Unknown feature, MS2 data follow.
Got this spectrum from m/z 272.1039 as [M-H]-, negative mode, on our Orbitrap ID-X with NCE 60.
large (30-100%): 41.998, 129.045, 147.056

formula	C14H15N3O3
smiles	O=C(O)CCCCNC(=O)c1ccc2nccnc2c1
